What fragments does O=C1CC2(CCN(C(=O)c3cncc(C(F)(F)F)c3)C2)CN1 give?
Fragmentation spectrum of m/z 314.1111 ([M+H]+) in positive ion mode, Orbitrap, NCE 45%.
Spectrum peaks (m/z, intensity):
55.018 13 C3H3O+
81.033 44 C5H5O+
139.087 14 C7H11N2O+
146.041 12
156.025 77 C7H4F2NO+
164.032 15
174.016 100 C7H3F3NO+
176.032 91 C7H5F3NO+
